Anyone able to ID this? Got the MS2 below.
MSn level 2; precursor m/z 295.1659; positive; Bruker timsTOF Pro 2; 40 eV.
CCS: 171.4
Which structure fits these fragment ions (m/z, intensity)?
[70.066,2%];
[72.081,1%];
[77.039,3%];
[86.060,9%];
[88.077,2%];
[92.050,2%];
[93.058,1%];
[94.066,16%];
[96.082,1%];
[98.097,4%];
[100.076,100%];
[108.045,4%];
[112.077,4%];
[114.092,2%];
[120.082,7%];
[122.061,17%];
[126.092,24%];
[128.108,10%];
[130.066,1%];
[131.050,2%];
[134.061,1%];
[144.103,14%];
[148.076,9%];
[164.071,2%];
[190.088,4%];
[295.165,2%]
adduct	[M+H]+
neutral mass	294.1580
precursor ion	C15H23N2O4+
fragments	144.103 C7H14NO2+, 126.092 C7H12NO+, 122.061 C7H8NO+, 100.076 C5H10NO+, 94.066 C6H8N+
diagnostic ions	100.076 = methylene-morpholinium
formula	C15H22N2O4
smiles	N(C(C)=O)c1ccc(OCC(O)CN2CCOCC2)cc1
